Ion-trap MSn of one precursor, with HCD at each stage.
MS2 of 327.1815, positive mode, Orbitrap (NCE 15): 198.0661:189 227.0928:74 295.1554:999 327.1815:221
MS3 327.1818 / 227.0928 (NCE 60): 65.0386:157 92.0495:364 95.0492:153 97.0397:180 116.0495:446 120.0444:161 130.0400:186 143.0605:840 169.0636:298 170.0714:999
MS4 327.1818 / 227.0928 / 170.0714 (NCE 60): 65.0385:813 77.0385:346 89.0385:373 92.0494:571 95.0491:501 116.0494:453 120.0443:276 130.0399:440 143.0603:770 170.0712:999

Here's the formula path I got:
C18H23N4O2+, minus C6H12O gives C12H11N4O+, minus C2H3NO gives C10H8N3+
- What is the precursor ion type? [M+H]+
- Elemental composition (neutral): C18H22N4O2
- Which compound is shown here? N-[3-(4-methoxy-4-methylpiperidine-1-carbonyl)phenyl]pyrazin-2-amine
- Elucidated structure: COC1(C)CCN(C(=O)c2cccc(Nc3cnccn3)c2)CC1
